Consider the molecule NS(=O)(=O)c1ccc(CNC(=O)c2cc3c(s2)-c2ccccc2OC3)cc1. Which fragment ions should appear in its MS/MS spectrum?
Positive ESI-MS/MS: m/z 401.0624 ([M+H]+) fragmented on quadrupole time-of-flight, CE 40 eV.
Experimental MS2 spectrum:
| m/z | rel. int. | ion |
|---|---|---|
| 106.0655 | 747 | C7H8N+ |
| 107.0496 | 191 | C7H7O+ |
| 170.0272 | 116 | C7H8NO2S+ |
| 187.0220 | 999 | C11H7OS+ |
| 189.0177 | 55 |  |
| 189.0364 | 55 |  |
| 215.0168 | 668 | C12H7O2S+ |
| 230.0273 | 174 | C12H8NO2S+ |
| 242.0269 | 62 | C13H8NO2S+ |
| 319.0654 | 80 | C19H13NO2S+ |
| 320.0747 | 671 | C19H14NO2S+ |
| 322.0743 | 83 |  |
